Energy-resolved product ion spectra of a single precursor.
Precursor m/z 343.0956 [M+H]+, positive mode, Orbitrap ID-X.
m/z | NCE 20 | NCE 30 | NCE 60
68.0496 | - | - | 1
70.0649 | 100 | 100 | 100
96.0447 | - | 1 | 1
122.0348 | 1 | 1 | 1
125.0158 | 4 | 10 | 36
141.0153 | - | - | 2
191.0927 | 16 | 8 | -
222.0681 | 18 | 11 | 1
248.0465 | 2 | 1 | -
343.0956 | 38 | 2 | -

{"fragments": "222.0681 C12H13ClNO+, 191.0927 C9H11N4O+, 125.0158 C7H6Cl+, 70.0649 C4H8N+", "formula": "C17H15ClN4O2", "smiles": "N#Cc1nccnc1OC1CCN(C(=O)Cc2ccc(Cl)cc2)C1"}
